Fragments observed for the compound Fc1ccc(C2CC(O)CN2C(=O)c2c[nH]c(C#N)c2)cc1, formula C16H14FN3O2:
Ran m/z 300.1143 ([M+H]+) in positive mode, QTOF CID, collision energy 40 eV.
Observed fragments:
86.060	4	C4H8NO+
91.030	6
119.025	100
127.055	9
146.053	5	C10H7F+
147.061	38	C10H8F+
164.087	14	C10H11FN+
Collision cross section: 171.4
